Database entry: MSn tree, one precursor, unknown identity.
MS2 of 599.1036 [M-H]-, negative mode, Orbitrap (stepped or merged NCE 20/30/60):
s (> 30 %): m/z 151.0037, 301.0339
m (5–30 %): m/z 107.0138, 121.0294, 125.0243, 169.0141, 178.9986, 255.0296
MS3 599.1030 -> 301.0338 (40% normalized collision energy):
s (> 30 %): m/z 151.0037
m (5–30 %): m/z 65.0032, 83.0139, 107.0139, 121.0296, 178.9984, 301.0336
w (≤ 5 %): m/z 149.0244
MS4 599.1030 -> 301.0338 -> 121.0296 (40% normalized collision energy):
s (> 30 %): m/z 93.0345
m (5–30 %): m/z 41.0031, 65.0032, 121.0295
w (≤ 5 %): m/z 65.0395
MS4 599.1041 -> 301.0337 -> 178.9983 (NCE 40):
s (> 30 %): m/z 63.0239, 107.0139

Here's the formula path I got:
C28H23O15- -(C13H14O8)-> C15H9O7- -(C8H4O5)-> C7H5O2-
C28H23O15- -(C13H14O8)-> C15H9O7- -(C7H6O2)-> C8H3O5-
- Neutral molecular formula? C28H24O15
- What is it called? 3''-Galloylquercitrin
- Annotated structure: O=C(OC1C(O)C(C)OC(Oc2c(-c3ccc(O)c(O)c3)oc3cc(O)cc(O)c3c2=O)C1O)c1cc(O)c(O)c(O)c1
